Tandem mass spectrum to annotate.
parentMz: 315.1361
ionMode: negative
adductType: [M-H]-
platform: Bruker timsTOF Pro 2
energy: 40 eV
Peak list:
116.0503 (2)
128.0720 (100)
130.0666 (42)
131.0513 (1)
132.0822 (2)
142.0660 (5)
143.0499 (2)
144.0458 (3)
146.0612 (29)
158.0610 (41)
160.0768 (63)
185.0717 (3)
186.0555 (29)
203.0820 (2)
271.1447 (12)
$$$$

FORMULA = C17H20N2O4
SMILES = O=C(O)C1CCCN(C(=O)CN2C(=O)CCc3ccccc32)C1
